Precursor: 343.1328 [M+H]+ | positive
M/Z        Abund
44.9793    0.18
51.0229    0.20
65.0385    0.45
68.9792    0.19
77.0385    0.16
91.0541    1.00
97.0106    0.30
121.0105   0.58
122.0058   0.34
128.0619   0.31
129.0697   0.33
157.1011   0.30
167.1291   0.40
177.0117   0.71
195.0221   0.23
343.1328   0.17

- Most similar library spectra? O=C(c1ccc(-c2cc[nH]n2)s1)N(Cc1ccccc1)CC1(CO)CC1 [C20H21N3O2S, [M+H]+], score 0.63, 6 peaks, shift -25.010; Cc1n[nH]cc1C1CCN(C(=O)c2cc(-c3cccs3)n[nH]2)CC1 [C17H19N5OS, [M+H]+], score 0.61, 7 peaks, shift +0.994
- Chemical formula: C16H18N6OS
- formula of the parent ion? C16H19N6OS+
- RDB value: 11
- Substructures: amide; thiophene; pyrazole
- Elucidated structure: CC(C)c1nnc2n1CCN(C(=O)c1cc(-c3cccs3)[nH]n1)C2
- Compound: 5-[3-(PROPAN-2-YL)-5H,6H,7H,8H-[1,2,4]TRIAZOLO[4,3-A]PYRAZINE-7-CARBONYL]-3-(THIOPHEN-2-YL)-1H-PYRAZOLE
- MS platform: Orbitrap ID-X, MSn scans merged into one pseudo-MS2
- CE: NCE 20/40/45/60 merged
